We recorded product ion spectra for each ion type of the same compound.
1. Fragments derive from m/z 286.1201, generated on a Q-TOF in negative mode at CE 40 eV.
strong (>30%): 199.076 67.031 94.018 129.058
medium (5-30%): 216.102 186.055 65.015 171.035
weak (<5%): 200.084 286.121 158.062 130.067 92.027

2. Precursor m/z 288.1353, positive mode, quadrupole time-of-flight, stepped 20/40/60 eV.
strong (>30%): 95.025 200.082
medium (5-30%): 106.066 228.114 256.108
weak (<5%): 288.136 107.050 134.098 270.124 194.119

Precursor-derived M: 287.1274 from 286.1201 as [M-H]-, 287.1280 from 288.1353 as [M+H]+.
{"formula": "C15H17N3O3", "fragments": "from the [M-H]- precursor, 186.055 C11H8NO2-; 129.058 C9H7N-; 94.018 C4H2N2O-; 67.031 C3H3N2-; 65.015 C3HN2-", "smiles": "COC(=O)C(C)Cc1ccc(NC(=O)c2cc[nH]n2)cc1", "name": "methyl 2-methyl-3-[4-(1H-pyrazole-3-amido)phenyl]propanoate"}
